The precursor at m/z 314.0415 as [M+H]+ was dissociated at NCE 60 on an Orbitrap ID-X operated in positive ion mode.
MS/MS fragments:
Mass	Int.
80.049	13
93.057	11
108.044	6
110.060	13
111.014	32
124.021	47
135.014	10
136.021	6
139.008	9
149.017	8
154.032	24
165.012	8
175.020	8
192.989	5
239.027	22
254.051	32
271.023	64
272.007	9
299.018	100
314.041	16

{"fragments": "299.018 C14H9N3OS2+; 165.012 C7H5N2OS+; 149.017 C7H5N2S+; 135.014 C7H5NS+; 124.021 C6H6NS+", "formula": "C15H11N3OS2", "rdbe": "12", "class": "Organoheterocyclic compounds / Benzothiazoles", "groups": "methoxy, aniline nitrogen, benzene ring, thiazole", "smiles": "COc1ccc2nc(Nc3nc4ccccc4s3)sc2c1"}
